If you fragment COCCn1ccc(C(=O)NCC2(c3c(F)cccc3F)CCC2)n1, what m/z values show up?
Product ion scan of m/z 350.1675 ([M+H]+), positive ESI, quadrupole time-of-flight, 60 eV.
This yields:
<peaks>
{127.0363, 100%}
{95.0247, 27%}
{153.0670, 20%}
{101.0203, 5%}
{107.0298, 4%}
{109.0408, 3%}
{121.0412, 3%}
</peaks>
Ion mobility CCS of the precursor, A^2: 180.5
